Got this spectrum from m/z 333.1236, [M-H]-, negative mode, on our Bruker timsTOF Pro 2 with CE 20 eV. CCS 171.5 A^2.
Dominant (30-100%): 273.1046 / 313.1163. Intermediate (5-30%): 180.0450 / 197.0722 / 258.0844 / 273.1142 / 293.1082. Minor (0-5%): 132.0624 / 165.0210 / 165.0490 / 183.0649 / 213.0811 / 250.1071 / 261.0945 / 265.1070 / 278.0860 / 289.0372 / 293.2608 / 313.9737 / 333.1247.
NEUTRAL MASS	334.1304
CANDIDATE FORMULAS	C10H24F2N4O2S2 (0.0 ppm), C15H18F4N2O2 (+1.3 ppm), C13H24ClN4O2P (-5.0 ppm); 63 CHNOPSFCl formulas within 10 ppm
FORMULA	C15H18F4N2O2
FRAGMENTS	313.1163 C15H16F3N2O2-, 293.1082 C15H15F2N2O2-, 273.1046 C15H14FN2O2-, 213.0811 C13H10FN2-, 132.0624 C6H8F2N-
GROUPS	methoxy; urea; benzene ring; piperidine; trifluoromethyl; aryl fluoride
SMILES	COc1ccc(F)cc1CNC(=O)N1CCCC(C(F)(F)F)C1
NAME	(3R)-N-[(5-fluoro-2-methoxyphenyl)methyl]-3-(trifluoromethyl)piperidine-1-carboxamide
